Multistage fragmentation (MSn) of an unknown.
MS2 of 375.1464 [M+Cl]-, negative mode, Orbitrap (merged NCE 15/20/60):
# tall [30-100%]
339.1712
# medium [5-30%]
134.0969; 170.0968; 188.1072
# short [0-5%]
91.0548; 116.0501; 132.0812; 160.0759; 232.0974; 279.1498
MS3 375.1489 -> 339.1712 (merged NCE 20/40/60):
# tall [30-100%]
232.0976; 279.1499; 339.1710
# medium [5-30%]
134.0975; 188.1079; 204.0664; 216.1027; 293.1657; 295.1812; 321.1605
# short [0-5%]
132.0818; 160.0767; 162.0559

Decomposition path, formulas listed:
C20H24ClN2O3- -(ClH)-> C20H23N2O3-
1. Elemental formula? C20H24N2O3
2. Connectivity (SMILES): CCc1cccc(C)c1NC(=O)CC(NCc1ccccc1)C(=O)O
